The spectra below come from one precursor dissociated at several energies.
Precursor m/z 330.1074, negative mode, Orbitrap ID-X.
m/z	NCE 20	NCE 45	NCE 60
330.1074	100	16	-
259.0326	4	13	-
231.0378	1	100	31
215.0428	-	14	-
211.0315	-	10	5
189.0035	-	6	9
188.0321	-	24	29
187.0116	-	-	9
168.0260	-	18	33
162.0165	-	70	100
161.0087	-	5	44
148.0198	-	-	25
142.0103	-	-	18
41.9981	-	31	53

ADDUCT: [M-H]-
FORMULA: C14H16F3N3O3
SMILES: CC(NC(=O)c1c[nH]c(=O)c(C(F)(F)F)c1)C(=O)N1CCCC1
